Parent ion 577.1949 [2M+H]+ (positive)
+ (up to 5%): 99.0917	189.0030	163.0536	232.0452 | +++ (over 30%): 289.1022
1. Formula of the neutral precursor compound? C12H17FN2O3S
2. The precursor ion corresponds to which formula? C24H35F2N4O6S2+
3. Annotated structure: COc1ccc(S(=O)(=O)N2CCCNCC2)cc1F
4. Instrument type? Bruker timsTOF Pro 2
5. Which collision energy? stepped 20/40/60 eV
6. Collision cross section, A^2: 221.5
